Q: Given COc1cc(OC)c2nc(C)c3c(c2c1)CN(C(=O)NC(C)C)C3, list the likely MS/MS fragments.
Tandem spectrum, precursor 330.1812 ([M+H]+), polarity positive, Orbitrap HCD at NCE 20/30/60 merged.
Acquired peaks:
strong (>30%): 230.1054 [C13H14N2O2+] 245.1283 [C14H17N2O2+] 330.1809 [C18H24N3O3+]
medium (5-30%): 187.0870 200.0948 [C12H12N2O+] 201.1026 [C12H13N2O+] 229.0977 [C13H13N2O2+]
weak (<5%): 172.0999
